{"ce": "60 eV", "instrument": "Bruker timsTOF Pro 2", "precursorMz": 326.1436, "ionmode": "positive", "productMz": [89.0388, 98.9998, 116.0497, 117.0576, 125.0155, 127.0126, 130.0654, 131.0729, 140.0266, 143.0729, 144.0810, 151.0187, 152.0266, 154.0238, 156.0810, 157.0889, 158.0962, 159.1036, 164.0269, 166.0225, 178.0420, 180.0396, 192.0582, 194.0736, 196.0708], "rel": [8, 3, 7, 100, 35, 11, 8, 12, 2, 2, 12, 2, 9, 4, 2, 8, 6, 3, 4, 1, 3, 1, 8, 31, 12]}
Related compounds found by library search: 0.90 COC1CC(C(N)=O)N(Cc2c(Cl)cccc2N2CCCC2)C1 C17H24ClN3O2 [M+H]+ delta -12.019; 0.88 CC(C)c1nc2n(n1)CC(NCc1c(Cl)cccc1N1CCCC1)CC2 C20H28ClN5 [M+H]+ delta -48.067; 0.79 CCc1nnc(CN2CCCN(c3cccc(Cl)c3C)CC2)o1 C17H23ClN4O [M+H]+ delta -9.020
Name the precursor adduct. [M+H]+
Monoisotopic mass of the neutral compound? 325.1357
Best-fit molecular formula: C16H21ClFN3O
Which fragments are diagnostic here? 125.0155 = chlorobenzyl
Predicted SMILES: NC(=O)C1CC(F)CN1Cc1c(Cl)cccc1N1CCCC1
